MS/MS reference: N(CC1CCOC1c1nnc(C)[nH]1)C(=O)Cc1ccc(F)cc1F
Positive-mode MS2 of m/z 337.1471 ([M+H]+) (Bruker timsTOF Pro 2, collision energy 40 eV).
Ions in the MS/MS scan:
S above 30% of base peak	136.088; 154.099; 166.099
M 5-30%	95.061; 124.088; 127.036 [C7H5F2+]; 138.103; 148.088
